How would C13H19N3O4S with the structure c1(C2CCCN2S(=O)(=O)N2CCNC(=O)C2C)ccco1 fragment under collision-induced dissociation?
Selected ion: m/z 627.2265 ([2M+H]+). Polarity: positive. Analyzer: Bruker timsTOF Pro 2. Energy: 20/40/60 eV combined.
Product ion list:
strong (>30%): 246.088 314.116
medium (5-30%): 87.090 93.069 103.055 113.071 121.065 134.027 136.076 149.038
weak (<5%): 77.038 95.049 98.061 111.057 121.070 138.093 150.047
